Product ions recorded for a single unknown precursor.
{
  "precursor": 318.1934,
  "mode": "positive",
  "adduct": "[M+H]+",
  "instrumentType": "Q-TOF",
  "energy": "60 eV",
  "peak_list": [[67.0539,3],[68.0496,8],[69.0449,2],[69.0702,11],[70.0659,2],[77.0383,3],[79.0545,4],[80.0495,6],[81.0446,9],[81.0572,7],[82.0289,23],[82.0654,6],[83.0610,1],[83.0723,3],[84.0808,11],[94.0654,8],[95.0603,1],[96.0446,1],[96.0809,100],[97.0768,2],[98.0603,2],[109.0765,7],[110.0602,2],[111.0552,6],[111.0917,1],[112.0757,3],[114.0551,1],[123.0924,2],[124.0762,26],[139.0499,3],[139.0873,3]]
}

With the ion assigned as [M+H]+, the free molecule has mass 318.1934 - 1.0073 = 317.1861.
Elemental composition C16H23N5O2 (+3.0 ppm, RDBE 8), picked from 16 formulas within 10 ppm.
Fragment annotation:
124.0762 C7H10NO+, loss of C9H14N4O
96.0809 C6H10N+, loss of C10H14N4O2
94.0654 C6H8N+, loss of C10H16N4O2
84.0808 C5H10N+, loss of C11H14N4O2
82.0289 C4H4NO+, loss of C12H20N4O
81.0572 C5H7N+, loss of C11H17N4O2
81.0446 C4H5N2+, loss of C12H19N3O2
69.0702 C5H9+, loss of C11H15N5O2
68.0496 C4H6N+, loss of C12H18N4O2
Substructure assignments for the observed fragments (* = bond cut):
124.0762 *CC1CCCN1CC(*)=O
96.0809 *CC1CCCN1C*
94.0654 *CC1CCCN1C*
82.0289 *c1cc(C)no1
Best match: Cc1cc(NC(=O)CN2CCCC2Cn2nc(C)cc2C)on1 [C16H23N5O2]
